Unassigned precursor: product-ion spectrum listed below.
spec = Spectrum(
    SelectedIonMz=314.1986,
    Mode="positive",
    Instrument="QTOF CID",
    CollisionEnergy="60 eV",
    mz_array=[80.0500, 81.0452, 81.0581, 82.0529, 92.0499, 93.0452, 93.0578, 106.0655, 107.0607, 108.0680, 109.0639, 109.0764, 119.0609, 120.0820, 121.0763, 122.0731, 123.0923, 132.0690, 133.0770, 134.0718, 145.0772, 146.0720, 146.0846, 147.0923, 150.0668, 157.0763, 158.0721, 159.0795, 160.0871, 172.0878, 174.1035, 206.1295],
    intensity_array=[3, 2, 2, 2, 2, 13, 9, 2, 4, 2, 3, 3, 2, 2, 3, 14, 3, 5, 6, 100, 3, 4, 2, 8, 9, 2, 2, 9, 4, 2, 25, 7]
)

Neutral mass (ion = [M+H]+): 314.1986 - 1.0073 = 313.1913 Da.
15 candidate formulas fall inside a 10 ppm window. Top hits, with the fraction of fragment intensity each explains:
C14H24FN5O2 -0.3 ppm, 82%
C15H28N3O2P -1.9 ppm, 80%
C17H23N5O +3.4 ppm, 100%
C14H27N5OS -7.4 ppm, 80%
Highest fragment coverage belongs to C17H23N5O, which deviates by +3.4 ppm and has RDBE 9.
Given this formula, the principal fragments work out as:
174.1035 C10H12N3+, loss of C7H12N2O
134.0718 C7H8N3+, loss of C10H16N2O
122.0731 C6H8N3+, loss of C11H16N2O
93.0578 C6H7N+, loss of C11H17N4O
93.0452 C5H5N2+, loss of C12H19N3O
Annotation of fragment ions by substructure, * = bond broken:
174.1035 *CC1CC(*)CN1c1cc(C)ncn1
122.0731 *CN(*)c1cc(C)ncn1
93.0578 *c1ccnc(C)c1
93.0452 *c1cc(C)ncn1
Final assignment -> N-{[(2S,4S)-4-methoxy-1-(6-methylpyrimidin-4-yl)pyrrolidin-2-yl]methyl}-2-methylpyridin-4-amine, C17H23N5O, COC1CC(CNc2ccnc(C)c2)N(c2cc(C)ncn2)C1
